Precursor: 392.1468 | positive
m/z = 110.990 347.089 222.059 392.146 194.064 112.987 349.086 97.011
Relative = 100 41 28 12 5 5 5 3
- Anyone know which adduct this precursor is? [M+H]+
- Formula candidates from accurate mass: C19H25N3O2S2 (+1.8 ppm), C13H23Cl2N9O (-1.9 ppm), C14H27ClFNO8 (-3.6 ppm), C22H18F5N (+9.2 ppm), C20H15F2N7 (+9.8 ppm); 120 CHNOPSFCl formulas within 10 ppm
- Best-fit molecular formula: C19H25N3O2S2
- Any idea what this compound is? N-[2-(dimethylamino)-2-(thiophen-2-yl)ethyl]-1-(thiophene-2-carbonyl)piperidine-3-carboxamide
- Annotated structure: CN(C)C(CNC(=O)C1CCCN(C(=O)c2cccs2)C1)c1cccs1
- MS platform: Bruker timsTOF Pro 2
- Energy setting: 20/40/60 eV combined
- Collision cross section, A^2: 183.8
